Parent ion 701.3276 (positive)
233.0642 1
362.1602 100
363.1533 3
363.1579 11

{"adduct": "[2M+Na]+", "formula": "C18H21N5O2", "instrument": "Bruker timsTOF Pro 2", "collision_energy": "40 eV", "ccs": "265.5"}
